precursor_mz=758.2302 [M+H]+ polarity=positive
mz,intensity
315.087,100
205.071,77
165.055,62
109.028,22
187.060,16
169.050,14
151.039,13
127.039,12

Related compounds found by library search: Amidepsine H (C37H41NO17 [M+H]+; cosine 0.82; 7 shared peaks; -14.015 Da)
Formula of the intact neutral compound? C36H39NO17
Q: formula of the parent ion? C36H40NO17+
Q: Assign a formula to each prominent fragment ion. 315.087 C17H15O6+; 205.071 C8H13O6+; 165.055 C9H9O3+
Ontology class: Phenylpropanoids and polyketides > Tannins > Hydrolyzable tannins
Annotation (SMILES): COc1cc(C)c(C(=O)Oc2cc(C)c(C(=O)Oc3cc(C)c(C(=O)NC(C)C(=O)O)c(O)c3)c(OC3OC(CO)C(O)C(O)C3OC(C)=O)c2)c(O)c1
Compound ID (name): Amidepsine I
Instrument: Orbitrap ID-X
Which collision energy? NCE 15%
